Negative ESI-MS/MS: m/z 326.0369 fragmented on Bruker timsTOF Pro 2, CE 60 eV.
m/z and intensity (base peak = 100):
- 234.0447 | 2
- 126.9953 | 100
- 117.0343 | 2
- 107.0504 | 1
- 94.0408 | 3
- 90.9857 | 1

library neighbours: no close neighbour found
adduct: [M-H]-
neutral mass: 327.0444
formula: C13H14ClN3O3S
precursor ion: C13H13ClN3O3S-
smiles: O=S1(=O)CCc2nnc(COc3ccc(Cl)cc3)n2CC1
